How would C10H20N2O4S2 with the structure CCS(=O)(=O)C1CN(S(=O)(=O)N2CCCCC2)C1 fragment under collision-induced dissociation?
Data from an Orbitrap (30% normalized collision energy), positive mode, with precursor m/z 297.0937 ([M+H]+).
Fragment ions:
strong (>30%): 84.080 148.042
medium (5-30%): 177.069 56.049 203.085 297.094
weak (<5%): 166.053 98.096 42.034 212.005 120.011 85.088 55.054
